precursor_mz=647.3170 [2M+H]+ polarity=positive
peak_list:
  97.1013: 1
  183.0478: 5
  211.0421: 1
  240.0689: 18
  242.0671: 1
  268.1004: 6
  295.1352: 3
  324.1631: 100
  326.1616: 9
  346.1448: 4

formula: C17H25NO3S
fragments: 324.1631 C17H26NO3S+; 295.1352 C16H23O3S+; 268.1004 C13H18NO3S+; 240.0689 C11H14NO3S+; 183.0478 C9H11O2S+
rdbe: 6
groups: amide; sulfone; benzene ring
smiles: CCS(=O)(=O)c1cccc(CC(=O)N2CC(C)(C)C2(C)C)c1
instrument: Bruker timsTOF Pro 2
collision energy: 20/40/60 eV combined
ccs: 246.7
